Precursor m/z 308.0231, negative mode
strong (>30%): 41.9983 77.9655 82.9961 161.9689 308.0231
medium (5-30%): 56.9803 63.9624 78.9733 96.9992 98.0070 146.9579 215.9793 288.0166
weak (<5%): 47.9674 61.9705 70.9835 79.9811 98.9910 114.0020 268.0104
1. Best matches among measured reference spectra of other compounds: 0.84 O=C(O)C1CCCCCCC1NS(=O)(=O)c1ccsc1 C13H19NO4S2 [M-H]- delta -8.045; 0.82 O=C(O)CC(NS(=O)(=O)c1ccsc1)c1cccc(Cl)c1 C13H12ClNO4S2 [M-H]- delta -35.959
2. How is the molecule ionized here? [M-H]-
3. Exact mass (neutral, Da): 309.0305
4. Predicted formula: C11H13F2NO3S2
5. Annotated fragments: 288.0166 C11H11FNO3S2-, 161.9689 C4H4NO2S2-, 146.9579 C4H3O2S2-, 82.9961 C4H3S-, 78.9733 HNO2S-, 77.9655 NO2S-, 63.9624 O2S-, 41.9983 CNO-
6. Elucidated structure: FC1(F)CCCC(C(=O)NS(=O)(=O)c2ccsc2)C1
7. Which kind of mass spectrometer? Orbitrap ID-X, MSn scans merged into one pseudo-MS2
8. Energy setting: merged NCE 20/40/45/60
